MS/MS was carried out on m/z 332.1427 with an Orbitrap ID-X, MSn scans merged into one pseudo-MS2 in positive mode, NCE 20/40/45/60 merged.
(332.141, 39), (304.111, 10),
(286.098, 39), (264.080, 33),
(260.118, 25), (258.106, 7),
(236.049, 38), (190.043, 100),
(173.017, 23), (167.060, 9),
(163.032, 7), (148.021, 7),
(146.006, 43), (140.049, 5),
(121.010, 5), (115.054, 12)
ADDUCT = [M+H]+
FORMULA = C17H21N3O2S
PRECURSOR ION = C17H22N3O2S+
FRAGMENTS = 264.080 C12H14N3O2S+; 236.049 C10H10N3O2S+; 190.043 C9H8N3S+; 173.017 C9H5N2S+; 146.006 C8H4NS+
SMILES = CCOC(=O)C1CCc2sc3ncnc(NC4CCCC4)c3c21
